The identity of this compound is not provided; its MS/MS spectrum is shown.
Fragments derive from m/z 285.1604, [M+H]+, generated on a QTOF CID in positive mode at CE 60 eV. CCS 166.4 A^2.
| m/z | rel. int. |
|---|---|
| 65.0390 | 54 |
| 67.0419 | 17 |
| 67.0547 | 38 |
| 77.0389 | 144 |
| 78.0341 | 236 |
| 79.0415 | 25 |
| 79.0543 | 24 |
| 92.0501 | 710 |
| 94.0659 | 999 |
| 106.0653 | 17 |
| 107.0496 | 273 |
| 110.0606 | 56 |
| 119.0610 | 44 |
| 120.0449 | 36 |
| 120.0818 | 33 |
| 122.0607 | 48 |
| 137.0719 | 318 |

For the [M+H]+ case the neutral comes to 285.1604 - 1.0073 = 284.1531 Da.
Candidates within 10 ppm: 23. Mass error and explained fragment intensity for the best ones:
C14H21FN2O3 -1.7 ppm, 99%
C17H20N2O2 +2.3 ppm, 99%
C10H17FN8O +7.7 ppm, 100%
C14H24N2O2S -9.6 ppm, 99%
Rather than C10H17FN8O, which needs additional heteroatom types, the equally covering C17H20N2O2 is selected (+2.3 ppm, RDBE 9).
Key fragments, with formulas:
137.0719 C7H9N2O+, loss of C10H12O
107.0496 C7H7O+, loss of C10H14N2O; hydroxybenzyl
94.0659 C6H8N+, loss of C11H13NO2
92.0501 C6H6N+, loss of C11H15NO2
78.0341 C5H4N+, loss of C12H17NO2
Substructures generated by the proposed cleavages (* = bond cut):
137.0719 *NC(=O)c1cncc(C)c1
107.0496 *Cc1ccc(O)cc1
94.0659 *c1cncc(C)c1
92.0501 *c1cncc(C)c1
Hence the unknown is C(CC(C)NC(=O)c1cncc(C)c1)c1ccc(O)cc1, corresponding to C17H20N2O2.
